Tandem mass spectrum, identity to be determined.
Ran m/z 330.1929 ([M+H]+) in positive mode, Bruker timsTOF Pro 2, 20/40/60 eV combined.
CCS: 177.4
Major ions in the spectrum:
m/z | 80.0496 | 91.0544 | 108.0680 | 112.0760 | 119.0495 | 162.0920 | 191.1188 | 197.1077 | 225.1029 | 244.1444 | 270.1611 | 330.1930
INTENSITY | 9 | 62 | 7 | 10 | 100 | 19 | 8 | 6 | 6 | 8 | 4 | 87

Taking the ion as [M+H]+, the neutral mass is 330.1929 - 1.0073 = 329.1856 Da.
A 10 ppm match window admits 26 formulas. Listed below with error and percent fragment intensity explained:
C17H23N5O2 +1.4 ppm, 100%
C14H24FN5O3 -2.1 ppm, 92%
C12H24ClN9 +4.0 ppm, 94%
The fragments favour C17H23N5O2 (+1.4 ppm; RDBE 9).
Breaking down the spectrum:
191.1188 C11H15N2O+, loss of C6H9N3O
162.0920 C10H12NO+, loss of C7H12N4O
119.0495 C8H7O+, loss of C9H17N5O
112.0760 C6H10NO+, loss of C11H14N4O
108.0680 C6H8N2+, loss of C11H16N3O2
91.0544 C7H7+, loss of C10H17N5O2; benzyl/tropylium
80.0496 C5H6N+, loss of C12H18N4O2
Result: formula C17H23N5O2, SMILES COC1CN(Cc2cccc(C(=O)N(C)C)c2)CC1c1c[nH]nn1
